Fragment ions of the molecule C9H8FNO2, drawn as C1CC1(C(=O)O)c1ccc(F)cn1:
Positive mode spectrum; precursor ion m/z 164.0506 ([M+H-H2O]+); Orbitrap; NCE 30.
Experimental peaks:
pk 89.0382 41
pk 109.0445 688
pk 116.0492 144 (C8H6N+)
pk 128.0503 46 (C6H7FNO+)
pk 135.0477 435 (C8H6FN+)
pk 136.0555 999 (C8H7FN+)
pk 164.0505 359 (C9H7FNO+)
